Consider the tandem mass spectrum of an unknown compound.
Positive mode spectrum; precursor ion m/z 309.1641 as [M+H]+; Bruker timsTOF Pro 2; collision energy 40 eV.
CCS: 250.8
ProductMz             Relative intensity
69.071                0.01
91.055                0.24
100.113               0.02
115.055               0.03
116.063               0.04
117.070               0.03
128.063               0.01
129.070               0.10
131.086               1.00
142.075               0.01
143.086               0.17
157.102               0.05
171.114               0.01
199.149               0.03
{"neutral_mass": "308.1558", "precursor_ion": "C16H25N2O2S+", "fragments": "131.086 C10H11+, 129.070 C10H9+, 117.070 C9H9+, 116.063 C9H8+, 115.055 C9H7+, 91.055 C7H7+", "diagnostic_ions": "91.055 = benzyl/tropylium", "formula": "C16H24N2O2S", "rdbe": "6", "groups": "sulfonamide, benzene ring", "smiles": "CC(C1CC1)N(C)S(=O)(=O)NC1CCc2ccccc2C1"}
